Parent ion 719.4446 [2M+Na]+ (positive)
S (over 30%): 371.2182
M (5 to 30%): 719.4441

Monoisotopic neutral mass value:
348.2274
Molecular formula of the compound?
C17H28N6O2
Total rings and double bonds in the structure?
7
MS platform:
Bruker timsTOF Pro 2
Energy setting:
20 eV
Collision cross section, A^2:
283.8
